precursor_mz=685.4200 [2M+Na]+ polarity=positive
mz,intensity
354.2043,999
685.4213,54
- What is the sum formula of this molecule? C20H29NO3
- Instrument: Bruker timsTOF Pro 2
- Energy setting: stepped 20/40/60 eV
- Collision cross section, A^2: 274.7
